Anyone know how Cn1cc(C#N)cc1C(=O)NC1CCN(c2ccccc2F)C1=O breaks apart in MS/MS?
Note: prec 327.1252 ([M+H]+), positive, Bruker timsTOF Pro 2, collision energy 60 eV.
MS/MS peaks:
[74.017, 4]
[77.040, 5]
[78.035, 45]
[83.032, 2]
[95.029, 10] "C6H4F+"
[103.031, 5]
[105.046, 67]
[122.039, 9] "C7H5FN+"
[123.038, 5]
[124.057, 32] "C7H7FN+"
[133.040, 100]
[135.048, 7] "C8H6FN+"
[178.066, 3] "C10H9FNO+"
CCS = 257.3
